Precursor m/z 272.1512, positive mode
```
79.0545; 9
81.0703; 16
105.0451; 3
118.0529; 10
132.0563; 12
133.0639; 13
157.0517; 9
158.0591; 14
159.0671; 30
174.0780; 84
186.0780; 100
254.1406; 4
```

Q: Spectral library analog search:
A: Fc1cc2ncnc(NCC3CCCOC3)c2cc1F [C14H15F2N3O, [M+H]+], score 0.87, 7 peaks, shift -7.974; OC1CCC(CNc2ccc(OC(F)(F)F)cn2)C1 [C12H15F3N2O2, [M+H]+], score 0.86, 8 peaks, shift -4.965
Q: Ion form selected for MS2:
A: [M+H]+
Q: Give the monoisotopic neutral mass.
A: 271.1433
Q: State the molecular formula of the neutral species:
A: C14H17N5O
Q: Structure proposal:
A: OC1CCCC1CNc1nccc(-c2cnccn2)n1
Q: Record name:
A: 2-({[4-(pyrazin-2-yl)pyrimidin-2-yl]amino}methyl)cyclopentan-1-ol
Q: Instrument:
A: Bruker timsTOF Pro 2
Q: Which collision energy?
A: 40 eV
Q: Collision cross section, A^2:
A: 163.2
